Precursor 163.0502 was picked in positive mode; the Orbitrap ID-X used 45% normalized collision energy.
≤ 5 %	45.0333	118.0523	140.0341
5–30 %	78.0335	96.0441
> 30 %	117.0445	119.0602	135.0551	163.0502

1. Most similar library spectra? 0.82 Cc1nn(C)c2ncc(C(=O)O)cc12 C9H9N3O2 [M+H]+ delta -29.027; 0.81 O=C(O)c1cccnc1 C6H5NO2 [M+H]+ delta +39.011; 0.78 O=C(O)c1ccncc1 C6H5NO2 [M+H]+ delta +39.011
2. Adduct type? [M+H]+
3. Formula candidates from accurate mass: C8H6N2O2 (0.0 ppm)
4. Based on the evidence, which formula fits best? C8H6N2O2
5. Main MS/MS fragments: 135.0551 C7H7N2O+, 119.0602 C7H7N2+, 117.0445 C7H5N2+
6. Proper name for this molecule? Imidazo[1,2-a]pyridine-6-carboxylic acid
7. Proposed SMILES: C(=O)(O)c1ccc2nccn2c1
